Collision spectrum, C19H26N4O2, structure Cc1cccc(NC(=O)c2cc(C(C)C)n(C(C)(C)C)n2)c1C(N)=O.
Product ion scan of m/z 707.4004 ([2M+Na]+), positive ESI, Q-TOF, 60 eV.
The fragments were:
strong (>30%): 309.133 [C15H18N4NaO2+] 365.195 [C19H26N4NaO2+]
medium (5-30%): 173.068 [C8H10N2NaO+]
weak (<5%): 159.055 [C9H7N2O+] 348.169 [C19H23N3NaO2+]
